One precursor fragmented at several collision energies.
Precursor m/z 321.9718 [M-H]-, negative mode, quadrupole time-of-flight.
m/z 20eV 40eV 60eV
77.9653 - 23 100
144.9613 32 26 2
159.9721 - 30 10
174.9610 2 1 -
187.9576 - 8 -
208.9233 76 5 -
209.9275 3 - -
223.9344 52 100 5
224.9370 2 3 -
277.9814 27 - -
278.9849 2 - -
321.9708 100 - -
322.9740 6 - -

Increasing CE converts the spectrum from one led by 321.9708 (C11H10Cl2NO4S-) to one led by 77.9653 (NO2S-).
Q: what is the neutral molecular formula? C11H11Cl2NO4S
Molecular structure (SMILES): O=C(O)C1CC(NS(=O)(=O)c2cccc(Cl)c2Cl)C1
